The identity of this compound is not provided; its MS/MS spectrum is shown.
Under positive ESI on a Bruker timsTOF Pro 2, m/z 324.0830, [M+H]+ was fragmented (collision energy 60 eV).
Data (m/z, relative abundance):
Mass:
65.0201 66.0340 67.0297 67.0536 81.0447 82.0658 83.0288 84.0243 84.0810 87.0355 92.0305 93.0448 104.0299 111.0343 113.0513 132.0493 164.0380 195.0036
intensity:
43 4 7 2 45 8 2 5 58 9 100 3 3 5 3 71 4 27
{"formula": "C11H15F2N3O4S", "smiles": "O=C(O)C1CCCCN1S(=O)(=O)c1cnn(CC(F)F)c1"}
